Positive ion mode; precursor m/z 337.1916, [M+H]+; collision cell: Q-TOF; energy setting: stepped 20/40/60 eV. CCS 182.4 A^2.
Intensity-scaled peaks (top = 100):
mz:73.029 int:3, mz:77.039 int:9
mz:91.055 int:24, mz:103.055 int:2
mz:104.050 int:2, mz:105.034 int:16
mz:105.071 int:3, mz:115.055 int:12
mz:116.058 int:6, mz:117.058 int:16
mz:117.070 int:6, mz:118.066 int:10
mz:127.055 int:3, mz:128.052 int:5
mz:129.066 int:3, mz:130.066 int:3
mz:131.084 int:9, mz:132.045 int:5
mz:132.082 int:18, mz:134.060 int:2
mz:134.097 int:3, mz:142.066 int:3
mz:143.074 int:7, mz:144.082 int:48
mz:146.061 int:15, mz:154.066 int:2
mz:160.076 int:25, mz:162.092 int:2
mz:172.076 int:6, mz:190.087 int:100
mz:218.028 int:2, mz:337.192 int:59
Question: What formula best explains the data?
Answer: C21H24N2O2
Question: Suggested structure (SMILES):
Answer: O=C(NCC1CC1c1ccccc1)c1ccccc1N1CCOCC1
